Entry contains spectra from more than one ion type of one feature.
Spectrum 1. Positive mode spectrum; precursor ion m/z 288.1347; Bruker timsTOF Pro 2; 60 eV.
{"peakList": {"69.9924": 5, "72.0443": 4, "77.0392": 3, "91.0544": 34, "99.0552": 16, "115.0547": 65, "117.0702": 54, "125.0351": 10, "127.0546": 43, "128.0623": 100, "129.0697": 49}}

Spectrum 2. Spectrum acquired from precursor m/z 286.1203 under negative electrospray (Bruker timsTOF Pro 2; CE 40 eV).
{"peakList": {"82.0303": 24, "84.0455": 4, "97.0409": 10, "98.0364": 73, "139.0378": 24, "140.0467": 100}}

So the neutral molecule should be 287.1274 from 288.1347 as [M+H]+, 287.1276 from 286.1203 as [M-H]-.
Assigned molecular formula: C15H17N3O3. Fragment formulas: from the [M+H]+ precursor, 129.0697 C10H9+, 128.0623 C10H8+, 127.0546 C10H7+, 117.0702 C9H9+, 115.0547 C9H7+. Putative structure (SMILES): Cc1cc(NC(=O)NC2(CO)Cc3ccccc3C2)no1.
